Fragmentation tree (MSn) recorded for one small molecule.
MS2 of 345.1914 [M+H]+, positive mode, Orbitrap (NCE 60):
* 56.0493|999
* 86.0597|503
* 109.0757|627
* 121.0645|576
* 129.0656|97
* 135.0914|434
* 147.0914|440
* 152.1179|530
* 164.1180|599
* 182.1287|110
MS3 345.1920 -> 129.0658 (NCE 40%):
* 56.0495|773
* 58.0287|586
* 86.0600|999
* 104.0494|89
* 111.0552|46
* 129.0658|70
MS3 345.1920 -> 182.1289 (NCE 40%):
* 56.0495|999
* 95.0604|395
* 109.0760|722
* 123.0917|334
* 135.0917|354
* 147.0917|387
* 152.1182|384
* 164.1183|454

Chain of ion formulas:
C18H25N4O3+ -(C13H16N2O)-> C5H9N2O2+
C18H25N4O3+ -(C9H9NO2)-> C9H16N3O+
What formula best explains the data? C18H24N4O3. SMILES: Cc1c(C2OCCC2NC(=O)NC(C)c2cccc(O)c2)cnn1C.
